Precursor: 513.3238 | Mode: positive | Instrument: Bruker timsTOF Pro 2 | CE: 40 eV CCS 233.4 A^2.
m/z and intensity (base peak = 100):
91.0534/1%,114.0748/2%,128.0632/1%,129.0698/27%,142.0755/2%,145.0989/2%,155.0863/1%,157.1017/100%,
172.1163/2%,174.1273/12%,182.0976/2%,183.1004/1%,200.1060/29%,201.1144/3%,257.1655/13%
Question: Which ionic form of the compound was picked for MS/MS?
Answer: [2M+H]+
Question: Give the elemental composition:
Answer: C16H20N2O
Question: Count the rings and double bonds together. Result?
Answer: 8
Question: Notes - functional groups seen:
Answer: urea, benzene ring
Question: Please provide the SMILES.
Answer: O=C(NCC1CC12CCc1ccccc12)NC1CC1
